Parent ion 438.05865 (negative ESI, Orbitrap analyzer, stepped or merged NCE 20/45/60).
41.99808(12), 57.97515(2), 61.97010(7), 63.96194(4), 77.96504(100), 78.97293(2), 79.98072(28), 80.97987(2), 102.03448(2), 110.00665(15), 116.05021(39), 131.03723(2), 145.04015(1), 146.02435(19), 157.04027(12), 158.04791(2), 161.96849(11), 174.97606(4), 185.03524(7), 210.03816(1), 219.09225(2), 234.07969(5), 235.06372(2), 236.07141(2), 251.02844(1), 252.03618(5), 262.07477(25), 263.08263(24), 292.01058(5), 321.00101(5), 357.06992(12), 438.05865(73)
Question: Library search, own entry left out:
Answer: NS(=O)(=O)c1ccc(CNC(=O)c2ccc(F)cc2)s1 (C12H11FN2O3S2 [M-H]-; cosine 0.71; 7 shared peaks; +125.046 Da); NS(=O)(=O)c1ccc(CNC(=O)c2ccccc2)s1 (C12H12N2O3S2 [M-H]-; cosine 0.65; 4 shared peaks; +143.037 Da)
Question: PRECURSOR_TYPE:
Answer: [M-H]-
Question: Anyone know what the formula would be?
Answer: C21H17N3O4S2
Question: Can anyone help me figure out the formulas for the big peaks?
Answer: 263.08263 C16H11N2O2-; 262.07477 C16H10N2O2-; 116.05021 C8H6N-; 79.98072 H2NO2S-; 77.96504 NO2S-
Question: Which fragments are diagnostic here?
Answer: 41.99808 = cyanate
Question: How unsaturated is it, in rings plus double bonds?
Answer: 15
Question: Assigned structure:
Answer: NS(=O)(=O)c1ccc(CNC(=O)c2ccccc2-c2ncc(-c3ccccc3)o2)s1
